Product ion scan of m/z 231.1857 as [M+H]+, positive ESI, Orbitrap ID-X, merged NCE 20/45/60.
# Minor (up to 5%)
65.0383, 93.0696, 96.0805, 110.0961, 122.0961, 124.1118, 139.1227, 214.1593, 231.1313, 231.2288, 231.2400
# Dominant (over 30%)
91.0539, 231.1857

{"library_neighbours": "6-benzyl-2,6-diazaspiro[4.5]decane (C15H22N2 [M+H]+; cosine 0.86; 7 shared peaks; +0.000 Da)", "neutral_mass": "230.1783", "formula": "C15H22N2", "precursor_ion": "C15H23N2+", "fragments": "124.1118 C8H14N+, 110.0961 C7H12N+, 91.0539 C7H7+", "smiles": "c1ccc(CN2CCC3(CCNC3)CC2)cc1"}
